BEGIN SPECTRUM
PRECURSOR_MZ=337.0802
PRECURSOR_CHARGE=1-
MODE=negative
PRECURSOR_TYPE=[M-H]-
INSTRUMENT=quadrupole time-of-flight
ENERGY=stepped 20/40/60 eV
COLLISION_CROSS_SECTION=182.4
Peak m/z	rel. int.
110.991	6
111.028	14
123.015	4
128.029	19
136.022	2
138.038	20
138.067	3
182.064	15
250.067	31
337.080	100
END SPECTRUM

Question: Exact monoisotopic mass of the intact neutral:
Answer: 338.0871
Question: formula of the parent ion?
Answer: C14H17N4O2S2-
Question: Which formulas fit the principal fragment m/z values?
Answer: 182.064 C9H12NOS-; 138.038 C7H8NS-; 128.029 C4H6N3S-; 123.015 C6H5NS-; 111.028 C6H7S-; 110.991 C5H3OS-
Question: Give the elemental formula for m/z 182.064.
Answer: C9H12NOS-
Question: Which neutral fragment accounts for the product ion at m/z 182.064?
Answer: C5H5N3OS
Question: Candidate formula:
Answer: C14H18N4O2S2
Question: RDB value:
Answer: 8
Question: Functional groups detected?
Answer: urea; morpholine; thiophene
Question: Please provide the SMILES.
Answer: N1(C(=O)Nc2nnc(CC)s2)CC(C)OC(c2ccsc2)C1
